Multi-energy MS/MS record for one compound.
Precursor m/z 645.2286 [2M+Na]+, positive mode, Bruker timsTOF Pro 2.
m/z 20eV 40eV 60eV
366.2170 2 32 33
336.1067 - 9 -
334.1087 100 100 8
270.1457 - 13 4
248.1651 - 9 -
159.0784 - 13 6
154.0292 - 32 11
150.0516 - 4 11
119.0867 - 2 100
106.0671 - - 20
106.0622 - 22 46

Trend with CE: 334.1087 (C15H21NNaO4S+) dominant early, 119.0867 (C9H11+) dominant late.
formula	C15H21NO4S
smiles	CCc1ccc(CS(=O)(=O)N2C(C)CCC2C(=O)O)cc1
